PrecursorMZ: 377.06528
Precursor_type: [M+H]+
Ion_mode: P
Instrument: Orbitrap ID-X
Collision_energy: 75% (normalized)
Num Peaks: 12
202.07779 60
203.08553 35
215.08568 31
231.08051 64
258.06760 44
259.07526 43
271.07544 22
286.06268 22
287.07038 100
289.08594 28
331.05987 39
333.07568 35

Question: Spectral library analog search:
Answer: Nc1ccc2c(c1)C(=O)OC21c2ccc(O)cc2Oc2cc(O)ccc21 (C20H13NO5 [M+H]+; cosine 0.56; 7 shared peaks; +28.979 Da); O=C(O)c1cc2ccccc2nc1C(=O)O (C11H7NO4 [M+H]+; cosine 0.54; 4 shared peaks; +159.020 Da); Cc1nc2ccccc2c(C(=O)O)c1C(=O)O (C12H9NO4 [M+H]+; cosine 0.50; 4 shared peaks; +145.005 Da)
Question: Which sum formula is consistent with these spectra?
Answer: C21H12O7
Question: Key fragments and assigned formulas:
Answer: 287.07038 C19H11O3+, 259.07526 C18H11O2+, 258.06760 C18H10O2+
Question: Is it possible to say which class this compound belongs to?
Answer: Organoheterocyclic compounds > Benzopyrans > 1-benzopyrans
Question: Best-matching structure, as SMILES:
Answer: O=C(O)c1ccc2c(c1)C1(OC2=O)c2ccc(O)cc2Oc2cc(O)ccc21
Question: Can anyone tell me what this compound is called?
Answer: 6-Carboxyfluorescein
